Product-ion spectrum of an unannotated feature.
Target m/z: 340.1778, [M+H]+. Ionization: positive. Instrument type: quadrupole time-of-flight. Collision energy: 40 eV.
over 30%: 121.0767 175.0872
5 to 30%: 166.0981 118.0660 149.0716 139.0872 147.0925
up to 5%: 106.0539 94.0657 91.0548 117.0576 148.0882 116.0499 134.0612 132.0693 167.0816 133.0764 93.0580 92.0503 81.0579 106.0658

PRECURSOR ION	C18H22N5O2+
FRAGMENTS	175.0872 C10H11N2O+; 166.0981 C8H12N3O+; 149.0716 C8H9N2O+; 147.0925 C9H11N2+; 121.0767 C7H9N2+; 118.0660 C8H8N+; 106.0539 C6H6N2+
FORMULA	C18H21N5O2
RDBE	11
GROUPS	amide, lactam, aniline nitrogen, pyridine
NAME	4-(dimethylamino)-N-[(2S,3R)-1-methyl-5-oxo-2-(pyridin-3-yl)pyrrolidin-3-yl]pyridine-2-carboxamide
SMILES	CN(C)c1ccnc(C(=O)NC2CC(=O)N(C)C2c2cccnc2)c1
